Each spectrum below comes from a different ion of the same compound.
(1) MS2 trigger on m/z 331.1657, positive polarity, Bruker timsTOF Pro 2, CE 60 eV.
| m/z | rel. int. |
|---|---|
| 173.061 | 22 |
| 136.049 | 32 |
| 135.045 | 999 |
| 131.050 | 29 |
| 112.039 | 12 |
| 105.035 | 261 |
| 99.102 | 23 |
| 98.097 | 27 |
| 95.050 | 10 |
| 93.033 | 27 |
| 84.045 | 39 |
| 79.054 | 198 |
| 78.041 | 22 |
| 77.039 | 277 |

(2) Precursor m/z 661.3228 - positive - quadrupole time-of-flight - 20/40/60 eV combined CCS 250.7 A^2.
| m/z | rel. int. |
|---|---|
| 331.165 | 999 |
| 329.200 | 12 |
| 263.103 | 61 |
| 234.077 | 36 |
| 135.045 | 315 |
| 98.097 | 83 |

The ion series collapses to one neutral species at 330.1584 from 331.1657 as [M+H]+, 330.1578 from 661.3228 as [2M+H]+.
Formula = C18H22N2O4
Fragments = from the [2M+H]+ precursor, 331.165 C18H23N2O4+; 263.103 C13H15N2O4+; 234.077 C12H12NO4+; 135.045 C8H7O2+; 98.097 C6H12N+
Smiles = O=C(NCc1cccc2c1OCO2)C1CC(=O)N(C2CCCC2)C1
